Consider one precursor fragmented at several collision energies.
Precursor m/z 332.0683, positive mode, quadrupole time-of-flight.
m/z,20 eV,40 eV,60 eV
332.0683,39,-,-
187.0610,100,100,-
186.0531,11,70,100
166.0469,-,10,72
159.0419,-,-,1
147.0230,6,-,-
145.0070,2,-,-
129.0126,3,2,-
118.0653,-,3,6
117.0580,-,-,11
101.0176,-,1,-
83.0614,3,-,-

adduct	[M+H]+
formula	C13H12F3N3O2S
smiles	Cn1cnc(S(=O)(=O)N2CCc3c2cccc3C(F)(F)F)c1
name	1-[(1-methyl-1H-imidazol-4-yl)sulfonyl]-4-(trifluoromethyl)-2,3-dihydro-1H-indole
